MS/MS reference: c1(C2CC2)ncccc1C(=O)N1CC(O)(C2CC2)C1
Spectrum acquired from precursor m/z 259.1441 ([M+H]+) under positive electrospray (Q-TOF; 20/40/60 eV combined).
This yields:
Major (30-100%): 117.0582 [C8H7N+]; 118.0658 [C8H8N+]; 146.0609 [C9H8NO+]; 259.1446 [C15H19N2O2+]
Moderate (5-30%): 91.0549; 175.0876 [C10H11N2O+]
Minor (0-5%): 160.0639 [C9H8N2O+]
CCS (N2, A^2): 163.4
